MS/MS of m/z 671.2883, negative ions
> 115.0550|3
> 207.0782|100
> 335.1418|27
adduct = [2M-H]-
formula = C20H20N2O3
name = N-{1H,1aH,6H,6aH-cyclopropa[a]inden-1-yl}-2-(oxolan-3-yloxy)pyridine-4-carboxamide
smiles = O=C(NC1C2Cc3ccccc3C21)c1ccnc(OC2CCOC2)c1
instrument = Bruker timsTOF Pro 2
collision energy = 40 eV
ccs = 266.8
